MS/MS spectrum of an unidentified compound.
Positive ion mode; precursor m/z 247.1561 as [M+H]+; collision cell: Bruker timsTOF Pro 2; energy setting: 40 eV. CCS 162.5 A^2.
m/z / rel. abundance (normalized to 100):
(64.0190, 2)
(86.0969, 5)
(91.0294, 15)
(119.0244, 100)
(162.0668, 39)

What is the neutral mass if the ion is [M+H]+? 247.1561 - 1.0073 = 246.1488 Da.
Considering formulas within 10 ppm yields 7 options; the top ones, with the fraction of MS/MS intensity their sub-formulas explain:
C10H19FN4O2 -1.5 ppm, 29%
C13H18N4O +3.1 ppm, 100%
C11H23N2O2P -3.6 ppm, 28%
C12H23ClN2O -4.3 ppm, 28%
C8H18F4N4 +8.4 ppm, 90%
Since C13H18N4O explains more fragment intensity than any rival, it was chosen (+3.1 ppm, RDBE 7).
Assign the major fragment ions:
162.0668 C8H8N3O+, loss of C5H11N
119.0244 C6H3N2O+, loss of C7H16N2
91.0294 C5H3N2+, loss of C8H16N2O
86.0969 C5H12N+, loss of C8H7N3O
Candidate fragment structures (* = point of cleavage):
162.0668 *CCNC(=O)c1cc(C#N)c[nH]1
119.0244 *C(=O)c1cc(C#N)c[nH]1
91.0294 *c1cc(C#N)c[nH]1
86.0969 *N(CC)C1CC1
This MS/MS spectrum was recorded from C1CC1N(CC)CCNC(=O)c1cc(C#N)c[nH]1, which has the formula C13H18N4O.
